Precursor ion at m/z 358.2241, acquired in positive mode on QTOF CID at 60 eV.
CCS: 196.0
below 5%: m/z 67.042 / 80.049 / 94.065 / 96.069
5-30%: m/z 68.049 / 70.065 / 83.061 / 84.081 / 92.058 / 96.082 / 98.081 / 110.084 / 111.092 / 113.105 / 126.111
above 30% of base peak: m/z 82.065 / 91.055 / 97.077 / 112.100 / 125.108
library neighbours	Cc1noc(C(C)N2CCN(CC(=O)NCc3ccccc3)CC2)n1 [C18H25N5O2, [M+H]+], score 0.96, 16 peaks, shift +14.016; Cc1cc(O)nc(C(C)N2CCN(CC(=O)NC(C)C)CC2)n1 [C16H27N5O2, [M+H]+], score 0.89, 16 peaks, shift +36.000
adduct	[M+H]+
formula	C19H27N5O2
fragments	125.108 C7H13N2+, 112.100 C6H12N2+, 97.077 C5H9N2+, 91.055 C7H7+, 82.065 C5H8N+
diagnostic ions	91.055 = benzyl/tropylium
smiles	CCc1noc(C(C)N2CCN(CC(=O)NCc3ccccc3)CC2)n1
